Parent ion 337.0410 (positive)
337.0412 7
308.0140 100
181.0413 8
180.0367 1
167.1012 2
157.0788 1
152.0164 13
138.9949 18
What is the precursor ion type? [M+H]+. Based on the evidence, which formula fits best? C15H13ClN2O3S. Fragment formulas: 308.0140 C14H11ClNO3S+, 152.0164 C7H6NOS+, 138.9949 C7H4ClO+. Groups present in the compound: carboxylic acid; amide; secondary amine; benzene ring; thiophene; aryl chloride. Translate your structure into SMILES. O=C(Nc1sc2c(c1C(=O)O)CCNC2)c1ccc(Cl)cc1. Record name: 2-(4-chlorobenzamido)-4H,5H,6H,7H-thieno[2,3-c]pyridine-3-carboxylic acid. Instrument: Bruker timsTOF Pro 2. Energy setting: 20 eV. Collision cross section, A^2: 186.9.
